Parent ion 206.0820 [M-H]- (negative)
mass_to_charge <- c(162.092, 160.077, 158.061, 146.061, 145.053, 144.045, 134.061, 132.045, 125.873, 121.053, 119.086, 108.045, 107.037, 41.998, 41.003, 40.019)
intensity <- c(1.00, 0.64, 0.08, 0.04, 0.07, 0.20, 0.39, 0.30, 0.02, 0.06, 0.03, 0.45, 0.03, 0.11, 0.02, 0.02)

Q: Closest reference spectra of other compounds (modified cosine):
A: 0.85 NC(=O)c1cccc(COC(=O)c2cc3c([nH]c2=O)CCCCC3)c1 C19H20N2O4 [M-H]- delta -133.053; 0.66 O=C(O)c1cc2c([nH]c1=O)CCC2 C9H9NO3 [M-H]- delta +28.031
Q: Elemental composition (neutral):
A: C11H13NO3
Q: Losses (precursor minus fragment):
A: CO2 (carbon dioxide) to 162.092; CH2O2 (formic acid (or H2O + CO)) to 160.077
Q: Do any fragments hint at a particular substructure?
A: 41.998 = cyanate
Q: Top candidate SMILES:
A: O=C(O)c1cc2c([nH]c1=O)CCCCC2
Q: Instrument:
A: Orbitrap ID-X
Q: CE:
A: NCE 60%
